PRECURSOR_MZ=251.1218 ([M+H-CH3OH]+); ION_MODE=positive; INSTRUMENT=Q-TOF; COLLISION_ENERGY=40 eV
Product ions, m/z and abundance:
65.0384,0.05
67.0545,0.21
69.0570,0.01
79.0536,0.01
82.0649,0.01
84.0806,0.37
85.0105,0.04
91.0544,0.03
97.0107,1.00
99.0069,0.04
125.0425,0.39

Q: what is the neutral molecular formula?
C14H22N2O2S
Predicted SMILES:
COC1(CNC(=O)NCC(C)c2ccsc2)CCC1
